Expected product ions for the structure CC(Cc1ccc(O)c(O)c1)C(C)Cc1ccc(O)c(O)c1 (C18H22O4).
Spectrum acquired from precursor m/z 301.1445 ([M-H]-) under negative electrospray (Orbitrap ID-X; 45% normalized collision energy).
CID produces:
strong (>30%): 122.0370 301.1437
medium (5-30%): 108.0214 109.0292 123.0448 273.1487
weak (<5%): 135.0448 137.0240
